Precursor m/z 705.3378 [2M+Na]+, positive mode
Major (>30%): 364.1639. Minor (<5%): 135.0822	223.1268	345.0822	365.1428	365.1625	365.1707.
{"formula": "C19H23N3O3", "smiles": "Oc1cc(C(=O)N2CCCC(NC(=O)C(C)C)C2)c2ccccc2n1", "name": "N-[1-(2-hydroxyquinoline-4-carbonyl)piperidin-3-yl]-2-methylpropanamide", "instrument": "Bruker timsTOF Pro 2", "collision_energy": "60 eV", "ccs": "263.9"}
